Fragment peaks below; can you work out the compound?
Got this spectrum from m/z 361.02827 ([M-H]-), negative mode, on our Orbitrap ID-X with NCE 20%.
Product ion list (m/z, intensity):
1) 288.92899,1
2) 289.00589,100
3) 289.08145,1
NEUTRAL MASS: 362.0357
PRECURSOR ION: C18H11ClFO5-
FORMULA: C18H12ClFO5
GROUPS: carboxylic acid, benzene ring, aryl fluoride, aryl chloride
SMILES: CC(Oc1ccc2c(-c3ccc(F)cc3Cl)cc(=O)oc2c1)C(=O)O
NAME: (R)-2-((4-(2-Chloro-4-fluorophenyl)-2-oxo-2H-chromen-7-yl)oxy)propanoic acid
